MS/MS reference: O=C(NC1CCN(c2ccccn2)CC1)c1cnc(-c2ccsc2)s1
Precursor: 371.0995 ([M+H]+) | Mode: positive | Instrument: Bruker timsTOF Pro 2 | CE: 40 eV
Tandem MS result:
Product m/z	RA %	label
107.0611	100	C6H7N2+
193.9736	88	C8H4NOS2+
165.9789	78	C7H4NS2+
161.1082	35	C10H13N2+
133.0768	16	C8H9N2+
78.0341	5	C5H4N+
Collision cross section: 192.9
